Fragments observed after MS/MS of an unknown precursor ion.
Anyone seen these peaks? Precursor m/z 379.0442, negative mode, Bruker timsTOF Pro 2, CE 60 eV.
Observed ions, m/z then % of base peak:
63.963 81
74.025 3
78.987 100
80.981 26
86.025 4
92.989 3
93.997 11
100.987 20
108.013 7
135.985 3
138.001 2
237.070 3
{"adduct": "[M-H]-", "formula": "C13H17FN2O6S2", "smiles": "C1COC(CN(CC(=O)O)S(C)(=O)=O)CN1C(=O)c1ccc(F)s1"}
